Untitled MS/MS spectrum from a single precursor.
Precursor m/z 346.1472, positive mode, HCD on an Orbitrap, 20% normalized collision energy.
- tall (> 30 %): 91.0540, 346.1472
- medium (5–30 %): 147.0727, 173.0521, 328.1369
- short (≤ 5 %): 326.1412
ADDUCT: [M+H]+
PRECURSOR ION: C17H18F2N5O+
DIAGNOSTIC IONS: 91.0540 = benzyl/tropylium
FORMULA: C17H17F2N5O
RDBE: 11
SMILES: Cc1nn(C(F)F)c(C)c1C(=O)Nc1ccn(Cc2ccccc2)n1
